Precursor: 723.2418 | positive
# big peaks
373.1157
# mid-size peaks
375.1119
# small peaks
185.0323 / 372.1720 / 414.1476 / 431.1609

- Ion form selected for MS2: [2M+Na]+
- What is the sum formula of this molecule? C15H19ClN6O2
- Instrument: Bruker timsTOF Pro 2
- CE: 20/40/60 eV combined
- CCS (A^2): 253.3
